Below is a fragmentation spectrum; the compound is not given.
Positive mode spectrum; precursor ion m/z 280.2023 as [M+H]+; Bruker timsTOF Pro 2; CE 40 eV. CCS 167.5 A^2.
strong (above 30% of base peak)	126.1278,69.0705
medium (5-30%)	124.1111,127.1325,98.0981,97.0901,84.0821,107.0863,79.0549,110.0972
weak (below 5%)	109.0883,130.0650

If [M+H]+ is correct, the neutral compound is 280.2023 - 1.0073 = 279.1950 Da.
Candidates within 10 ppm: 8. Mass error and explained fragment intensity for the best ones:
C8H25N9S -1.2 ppm, 79%
C15H25N3O2 +1.2 ppm, 86%
C10H26ClN7 +4.3 ppm, 74%
C8H22FN9O +6.8 ppm, 81%
C13H24F3N3 +10.0 ppm, 79%
Best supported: C15H25N3O2, mass error +1.2 ppm, RDBE 5.
Fragment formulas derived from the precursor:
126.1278 C8H16N+, loss of C7H10N2O2
124.1111 C8H14N+, loss of C7H12N2O2
110.0972 C7H12N+, loss of C8H14N2O2
107.0863 C8H11+, loss of C7H15N3O2
98.0981 C6H12N+, loss of C9H14N2O2
97.0901 C6H11N+, loss of C9H15N2O2
84.0821 C5H10N+, loss of C10H16N2O2; tetrahydropyridinium (piperidine type)
79.0549 C6H7+, loss of C9H19N3O2
69.0705 C5H9+, loss of C10H17N3O2
Pieces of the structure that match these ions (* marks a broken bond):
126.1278 *C1CCN(CC)CC1C
124.1111 *C1CCN(CC)CC1C
97.0901 *C1CCN(*)CC1C
The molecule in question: 5-(aminomethyl)-N-(1-ethyl-3-methylpiperidin-4-yl)-N-methylfuran-2-carboxamide (C15H25N3O2), SMILES CCN1CCC(N(C)C(=O)c2ccc(CN)o2)C(C)C1.
